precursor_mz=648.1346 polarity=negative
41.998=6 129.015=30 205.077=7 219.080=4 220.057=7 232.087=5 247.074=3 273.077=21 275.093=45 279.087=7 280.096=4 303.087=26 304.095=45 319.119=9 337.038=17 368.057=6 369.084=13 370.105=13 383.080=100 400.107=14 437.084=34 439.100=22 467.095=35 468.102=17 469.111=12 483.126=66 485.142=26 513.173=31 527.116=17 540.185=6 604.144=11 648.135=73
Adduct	[M-H]-
Formula	C31H25F2N5O7S
Smiles	COc1ncc(-c2ccc3c(Nc4cc(Oc5cc(F)cc(F)c5)cc(C(=O)O)c4)c(S(=O)(=O)NC4CC4)cnc3c2)c(OC)n1
Instrument	Orbitrap ID-X, MSn scans merged into one pseudo-MS2
Collision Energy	merged NCE 20/30/40/60
